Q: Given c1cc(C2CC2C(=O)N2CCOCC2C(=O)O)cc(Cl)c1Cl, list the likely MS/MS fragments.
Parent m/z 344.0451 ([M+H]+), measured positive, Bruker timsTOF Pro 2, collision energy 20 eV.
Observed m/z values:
212.9874 | 100 / 178.0188 | 71 / 132.0665 | 41 / 298.0403 | 14 / 86.0607 | 14 / 177.0109 | 9 / 344.0455 | 5 / 184.9931 | 2
CCS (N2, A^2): 179.4
